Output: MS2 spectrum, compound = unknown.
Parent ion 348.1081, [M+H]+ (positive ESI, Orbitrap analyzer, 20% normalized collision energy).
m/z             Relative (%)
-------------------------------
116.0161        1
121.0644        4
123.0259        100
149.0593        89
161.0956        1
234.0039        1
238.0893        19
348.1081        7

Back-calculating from [M+H]+, 348.1081 - 1.0073 yields a neutral mass of 347.1008 Da.
Accurate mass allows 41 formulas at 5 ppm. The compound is C18H21NO2S2 (-1.6 ppm, 9 rings plus double bonds).
Given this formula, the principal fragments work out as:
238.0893 C12H16NO2S+, loss of C6H6S
149.0593 C9H9O2+, loss of C9H13NS2
123.0259 C7H7S+, loss of C11H15NO2S
121.0644 C8H9O+, loss of C10H13NOS2
Note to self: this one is C1CN(C(=O)c2ccccc2OCC)CCC(c2cccs2)S1, C18H21NO2S2.
